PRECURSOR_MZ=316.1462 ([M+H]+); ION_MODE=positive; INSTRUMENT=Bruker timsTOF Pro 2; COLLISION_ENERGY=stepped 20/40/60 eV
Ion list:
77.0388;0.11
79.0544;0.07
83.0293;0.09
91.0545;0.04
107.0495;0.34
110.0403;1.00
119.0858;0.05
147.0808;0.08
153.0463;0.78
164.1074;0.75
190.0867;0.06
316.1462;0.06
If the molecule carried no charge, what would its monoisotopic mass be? 315.1383
Precursor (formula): C17H19FN3O2+
List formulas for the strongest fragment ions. 190.0867 C11H12NO2+, 164.1074 C10H14NO+, 153.0463 C7H6FN2O+, 147.0808 C10H11O+, 110.0403 C6H5FN+, 107.0495 C7H7O+, 79.0544 C6H7+, 77.0388 C6H5+
Can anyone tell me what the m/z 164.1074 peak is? C10H14NO+
To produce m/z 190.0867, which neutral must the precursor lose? C6H7FN2
Substructure-indicative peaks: 91.0545 = benzyl/tropylium, 77.0388 = phenyl
Elemental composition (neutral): C17H18FN3O2
Index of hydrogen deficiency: 10
Which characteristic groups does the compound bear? urea, benzene ring, pyridine, aryl fluoride
Write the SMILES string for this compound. CC1CN(C(=O)NCc2ccc(F)cn2)Cc2ccccc2O1
